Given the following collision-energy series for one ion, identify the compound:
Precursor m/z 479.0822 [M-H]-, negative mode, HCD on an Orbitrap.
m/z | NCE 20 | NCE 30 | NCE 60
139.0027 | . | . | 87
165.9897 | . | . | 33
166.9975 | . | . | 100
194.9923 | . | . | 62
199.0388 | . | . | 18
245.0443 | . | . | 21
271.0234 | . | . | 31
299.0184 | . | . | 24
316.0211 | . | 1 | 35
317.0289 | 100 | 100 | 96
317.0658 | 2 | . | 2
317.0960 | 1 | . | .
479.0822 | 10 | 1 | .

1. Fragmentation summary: 317.0289 C15H9O8-, 316.0211 C15H8O8-, 299.0184 C15H7O7-, 271.0234 C14H7O6-
2. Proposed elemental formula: C21H20O13
3. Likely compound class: Phenylpropanoids and polyketides > Flavonoids
4. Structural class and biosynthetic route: Shikimates and Phenylpropanoids > Flavonoids > Flavonols
5. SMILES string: OC1C(Oc2c(O)cc(O)c3c(=O)c(O)c(-c4ccc(O)c(O)c4)oc23)OC(CO)C(O)C1O
6. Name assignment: Gossypin
